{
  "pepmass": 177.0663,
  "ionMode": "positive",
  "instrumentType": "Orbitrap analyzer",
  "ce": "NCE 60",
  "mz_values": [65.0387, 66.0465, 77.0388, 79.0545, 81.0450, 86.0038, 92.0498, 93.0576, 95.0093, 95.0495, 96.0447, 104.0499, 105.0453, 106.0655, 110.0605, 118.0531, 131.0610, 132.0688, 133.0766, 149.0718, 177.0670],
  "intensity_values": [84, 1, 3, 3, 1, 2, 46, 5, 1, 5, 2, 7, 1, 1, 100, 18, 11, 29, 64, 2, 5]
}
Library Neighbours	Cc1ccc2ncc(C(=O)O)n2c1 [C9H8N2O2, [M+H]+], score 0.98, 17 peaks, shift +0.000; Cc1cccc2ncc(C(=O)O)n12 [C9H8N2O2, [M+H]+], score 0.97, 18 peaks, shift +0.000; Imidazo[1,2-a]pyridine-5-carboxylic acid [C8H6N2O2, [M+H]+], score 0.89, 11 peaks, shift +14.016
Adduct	[M+H]+
Neutral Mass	176.0586
Formula	C9H8N2O2
Neutral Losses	CO2 (carbon dioxide) to 133.0766; CH2O2 (formic acid (or H2O + CO)) to 131.0610
Groups	carboxylic acid; pyridine; imidazole
Smiles	Cc1ccn2c(C(=O)O)cnc2c1
